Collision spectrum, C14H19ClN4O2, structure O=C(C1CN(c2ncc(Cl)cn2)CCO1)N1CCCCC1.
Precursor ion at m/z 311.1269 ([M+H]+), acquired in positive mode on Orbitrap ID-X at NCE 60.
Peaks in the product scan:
| Peak m/z | int |
| --- | --- |
| 86.096 | 38 |
| 130.017 | 8 |
| 142.017 | 99 |
| 154.017 | 8 |
| 156.032 | 10 |
| 170.048 | 100 |
| 180.032 | 35 |
| 198.043 | 73 |
